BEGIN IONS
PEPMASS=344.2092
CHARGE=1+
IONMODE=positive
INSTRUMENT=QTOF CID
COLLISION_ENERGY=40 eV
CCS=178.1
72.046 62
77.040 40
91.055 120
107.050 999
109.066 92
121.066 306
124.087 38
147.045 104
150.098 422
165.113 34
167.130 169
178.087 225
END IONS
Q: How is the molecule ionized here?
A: [M+H]+
Q: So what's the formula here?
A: C18H25N5O2
Q: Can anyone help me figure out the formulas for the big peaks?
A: 178.087 C10H12NO2+, 167.130 C8H15N4+, 147.045 C9H7O2+, 121.066 C8H9O+, 109.066 C7H9O+, 107.050 C7H7O+, 91.055 C7H7+, 72.046 C3H6NO+
Q: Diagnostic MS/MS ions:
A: 91.055 = benzyl/tropylium, 77.040 = phenyl
Q: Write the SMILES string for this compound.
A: CCc1nnc2n1CC(NCc1ccccc1OCC(=O)NC)CC2
